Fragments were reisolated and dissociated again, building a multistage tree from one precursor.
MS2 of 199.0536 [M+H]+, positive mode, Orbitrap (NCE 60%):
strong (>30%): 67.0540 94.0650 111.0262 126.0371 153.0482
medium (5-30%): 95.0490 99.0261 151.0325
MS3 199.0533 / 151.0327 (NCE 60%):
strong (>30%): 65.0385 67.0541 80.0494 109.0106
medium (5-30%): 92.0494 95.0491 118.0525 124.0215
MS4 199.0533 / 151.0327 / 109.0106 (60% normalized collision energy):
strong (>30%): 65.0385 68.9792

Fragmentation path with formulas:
C8H11N2O2S+, minus CH4O2 gives C7H7N2S+, minus CH2N2 gives C6H5S+
Provide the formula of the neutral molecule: C8H10N2O2S. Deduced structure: Nc1nc2c(s1)CCCC2C(=O)O.
